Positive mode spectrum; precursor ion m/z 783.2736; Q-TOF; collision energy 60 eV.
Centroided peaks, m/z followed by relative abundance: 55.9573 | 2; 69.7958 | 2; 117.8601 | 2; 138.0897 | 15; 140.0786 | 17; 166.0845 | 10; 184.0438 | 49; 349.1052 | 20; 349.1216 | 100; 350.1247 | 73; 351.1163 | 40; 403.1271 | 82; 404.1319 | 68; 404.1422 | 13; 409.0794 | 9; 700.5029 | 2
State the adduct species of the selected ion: [2M+Na]+
Predicted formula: C18H24N2O5S
Which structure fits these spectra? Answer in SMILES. COC(=O)C1C2CCC(C2)C1NC(=O)C(C)NS(=O)(=O)c1ccccc1
